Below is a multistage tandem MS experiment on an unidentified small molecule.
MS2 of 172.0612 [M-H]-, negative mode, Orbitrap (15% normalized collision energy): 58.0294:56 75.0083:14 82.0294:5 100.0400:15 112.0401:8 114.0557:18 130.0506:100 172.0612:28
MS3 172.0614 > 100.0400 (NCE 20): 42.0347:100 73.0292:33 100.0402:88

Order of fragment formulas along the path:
C7H10NO4- -(C3H4O2)-> C4H6NO2-
{"formula": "C7H11NO4", "smiles": "CC(=O)N1CC(OCC(=O)O)C1", "name": "2-[(1-acetylazetidin-3-yl)oxy]acetic acid"}
